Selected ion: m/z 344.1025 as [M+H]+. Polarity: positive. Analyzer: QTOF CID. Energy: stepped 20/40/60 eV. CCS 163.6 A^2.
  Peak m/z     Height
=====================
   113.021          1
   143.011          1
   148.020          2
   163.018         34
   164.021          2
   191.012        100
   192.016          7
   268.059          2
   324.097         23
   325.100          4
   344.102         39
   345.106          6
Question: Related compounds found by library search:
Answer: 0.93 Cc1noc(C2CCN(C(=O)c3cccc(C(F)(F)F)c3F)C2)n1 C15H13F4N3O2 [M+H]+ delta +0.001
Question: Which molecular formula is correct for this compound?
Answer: C15H13F4N3O2
Question: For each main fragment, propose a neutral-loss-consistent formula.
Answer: 324.097 C15H13F3N3O2+
Question: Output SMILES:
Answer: Cc1noc(C2CCN(C(=O)c3c(F)cccc3C(F)(F)F)C2)n1
